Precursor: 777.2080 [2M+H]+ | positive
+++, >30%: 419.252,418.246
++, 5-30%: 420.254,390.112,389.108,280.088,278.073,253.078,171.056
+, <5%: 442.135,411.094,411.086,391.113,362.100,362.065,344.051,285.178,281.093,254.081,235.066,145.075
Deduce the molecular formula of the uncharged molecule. C18H17FN4O3S
Best-matching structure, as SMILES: CN(C)S(=O)(=O)c1ccc(F)c(NC(=O)c2cnn(-c3ccccc3)c2)c1
Instrument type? Bruker timsTOF Pro 2
Collision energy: 60 eV
CCS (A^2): 269.6
